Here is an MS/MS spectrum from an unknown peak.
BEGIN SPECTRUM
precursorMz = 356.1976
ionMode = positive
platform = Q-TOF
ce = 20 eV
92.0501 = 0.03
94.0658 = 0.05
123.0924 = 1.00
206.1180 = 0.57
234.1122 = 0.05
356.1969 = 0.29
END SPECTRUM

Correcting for [M+H]+, the parent compound comes out at 356.1976 - 1.0073 = 355.1903 Da.
Formula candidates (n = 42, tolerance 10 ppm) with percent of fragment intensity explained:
C13H25N9OS +0.1 ppm, 100%
C17H26FN3O4 -1.2 ppm, 100%
C20H25N3O3 +2.1 ppm, 100%
Tied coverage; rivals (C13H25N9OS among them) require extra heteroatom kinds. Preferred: C20H25N3O3, +2.1 ppm, RDBE 10.
Which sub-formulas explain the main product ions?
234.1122 C13H16NO3+, loss of C7H10N2
206.1180 C12H16NO2+, loss of C8H10N2O
123.0924 C7H11N2+, loss of C13H15NO3
94.0658 C6H8N+, loss of C14H18N2O3
Observed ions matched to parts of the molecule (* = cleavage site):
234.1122 *C(=O)C(NC(=O)COc1ccccc1)C(C)C
206.1180 *C(NC(=O)COc1ccccc1)C(C)C
123.0924 *N(C)Cc1cccnc1
94.0658 *Cc1cccnc1
Verdict: CC(C)C(NC(=O)COc1ccccc1)C(=O)N(C)Cc1cccnc1 (formula C20H25N3O3).
